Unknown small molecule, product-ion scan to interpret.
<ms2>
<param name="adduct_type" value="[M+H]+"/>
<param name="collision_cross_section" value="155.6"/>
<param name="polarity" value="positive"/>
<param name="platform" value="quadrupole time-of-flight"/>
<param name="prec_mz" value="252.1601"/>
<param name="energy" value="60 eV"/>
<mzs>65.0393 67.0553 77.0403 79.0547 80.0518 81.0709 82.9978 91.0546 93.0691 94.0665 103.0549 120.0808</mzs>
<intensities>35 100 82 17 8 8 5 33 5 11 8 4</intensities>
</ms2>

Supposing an [M+H]+ ion, M works out to 252.1601 - 1.0073 = 251.1528 Da.
Formula: C14H21NO3, +2.7 ppm, RDBE 5 (one of 8 candidates at 10 ppm).
Interpretation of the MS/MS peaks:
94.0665 C6H8N+, loss of C8H14O3
91.0546 C7H7+, loss of C7H15NO3
81.0709 C6H9+, loss of C8H13NO3
79.0547 C6H7+, loss of C8H15NO3
77.0403 C6H5+, loss of C8H17NO3
67.0553 C5H7+, loss of C9H15NO3
65.0393 C5H5+, loss of C9H17NO3
Putative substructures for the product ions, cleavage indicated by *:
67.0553 *C1CC=CC1
65.0393 *C1CC=CC1
Verdict: O=C(NC1CC(O)C12CCOCC2)C1CC=CC1 (formula C14H21NO3).
